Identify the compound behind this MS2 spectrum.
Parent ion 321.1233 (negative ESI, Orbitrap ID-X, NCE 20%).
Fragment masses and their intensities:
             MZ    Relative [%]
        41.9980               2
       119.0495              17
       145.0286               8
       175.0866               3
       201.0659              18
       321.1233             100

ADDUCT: [M-H]-
NEUTRAL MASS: 322.1317
FORMULA: C19H18N2O3
CLASS: Indoles and derivatives
GROUPS: amide, phenol, benzene ring, indole
SMILES: O=C(C=Cc1ccc(O)cc1)NCCc1c[nH]c2ccc(O)cc12
NAME: N-(p-Coumaroyl) Serotonin
MAIN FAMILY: Asteraceae
